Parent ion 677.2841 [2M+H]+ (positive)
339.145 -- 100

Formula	C18H18N4O3
Fragments	339.145 C18H19N4O3+
Instrument	Bruker timsTOF Pro 2
Collision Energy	20 eV
Ccs	261.6
